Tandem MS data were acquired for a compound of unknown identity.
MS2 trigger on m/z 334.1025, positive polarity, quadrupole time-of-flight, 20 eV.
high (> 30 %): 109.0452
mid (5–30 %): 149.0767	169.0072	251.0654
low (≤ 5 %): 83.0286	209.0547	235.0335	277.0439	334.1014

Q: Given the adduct [M+H]+, what is the neutral mass? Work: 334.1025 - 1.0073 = 333.0952 Da.
Mass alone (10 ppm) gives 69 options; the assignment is C16H16FN3O2S, error +1.5 ppm, RDBE 10.
Can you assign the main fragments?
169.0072 C6H5N2O2S+, loss of C10H12FN
149.0767 C10H10F+, loss of C6H7N3O2S
109.0452 C7H6F+, loss of C9H11N3O2S; fluorobenzyl
Fragment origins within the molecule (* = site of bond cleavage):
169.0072 *C(=O)c1csc(NC(C)=O)n1
109.0452 *Cc1ccc(F)cc1
Correct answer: c1cc(CN(C(=O)c2csc(NC(C)=O)n2)C2CC2)ccc1F with formula C16H16FN3O2S
